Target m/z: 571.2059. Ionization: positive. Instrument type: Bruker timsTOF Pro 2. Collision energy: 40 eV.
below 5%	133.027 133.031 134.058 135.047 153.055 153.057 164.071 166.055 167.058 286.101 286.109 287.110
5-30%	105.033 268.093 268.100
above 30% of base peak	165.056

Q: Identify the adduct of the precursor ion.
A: [2M+H]+
Q: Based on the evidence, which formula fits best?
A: C16H15NO4
Q: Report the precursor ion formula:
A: C32H31N2O8+
Q: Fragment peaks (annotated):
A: 165.056 C9H9O3+; 153.055 C8H9O3+; 105.033 C7H5O+
Q: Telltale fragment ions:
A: 105.033 = benzoyl
Q: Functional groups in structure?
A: carboxylic acid, amide, methoxy, benzene ring
Q: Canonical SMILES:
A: COc1ccc(CNC(=O)c2ccccc2)cc1C(=O)O
